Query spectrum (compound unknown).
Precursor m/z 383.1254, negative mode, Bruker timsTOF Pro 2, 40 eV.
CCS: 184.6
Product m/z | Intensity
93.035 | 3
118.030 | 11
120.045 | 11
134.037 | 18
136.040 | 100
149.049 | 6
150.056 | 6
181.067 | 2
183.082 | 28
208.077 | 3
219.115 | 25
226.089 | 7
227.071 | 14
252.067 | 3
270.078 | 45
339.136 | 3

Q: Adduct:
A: [M-H]-
Q: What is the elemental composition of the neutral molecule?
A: C20H20N2O6
Q: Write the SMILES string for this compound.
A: NC(=O)c1ccccc1OCc1cccc(C(=O)N2CCOCC2C(=O)O)c1
